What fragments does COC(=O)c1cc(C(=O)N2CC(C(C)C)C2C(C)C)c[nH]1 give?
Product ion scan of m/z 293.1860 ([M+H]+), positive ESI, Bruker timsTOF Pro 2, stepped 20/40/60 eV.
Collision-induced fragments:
MZ: 92.014,120.008,137.035,138.020,142.159,152.035,181.062,261.160,293.187
Intensity: 5,100,2,2,8,56,11,14,11
label: C5H2NO+,C6H2NO2+,C6H5N2O2+,C6H4NO3+,C9H20N+,C7H6NO3+,C8H9N2O3+,C15H21N2O2+,C16H25N2O3+
Ion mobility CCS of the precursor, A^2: 173.8
